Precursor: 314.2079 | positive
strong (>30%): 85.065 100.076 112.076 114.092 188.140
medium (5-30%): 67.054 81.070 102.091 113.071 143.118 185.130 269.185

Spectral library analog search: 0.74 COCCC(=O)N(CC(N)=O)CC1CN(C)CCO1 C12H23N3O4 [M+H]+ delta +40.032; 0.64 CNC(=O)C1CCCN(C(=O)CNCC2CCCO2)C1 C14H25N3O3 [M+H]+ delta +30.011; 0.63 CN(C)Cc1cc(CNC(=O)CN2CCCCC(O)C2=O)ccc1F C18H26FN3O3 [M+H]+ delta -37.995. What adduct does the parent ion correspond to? [M+H]+. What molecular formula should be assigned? C15H27N3O4. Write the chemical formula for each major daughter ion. 112.076 C6H10NO+, 100.076 C5H10NO+, 85.065 C5H9O+. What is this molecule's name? 2-{N-[(4-methylmorpholin-2-yl)methyl]-2-(oxan-2-yl)acetamido}acetamide. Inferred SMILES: CN1CCOC(CN(CC(N)=O)C(=O)CC2CCCCO2)C1. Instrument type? Bruker timsTOF Pro 2. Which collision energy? 40 eV. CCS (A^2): 170.1.
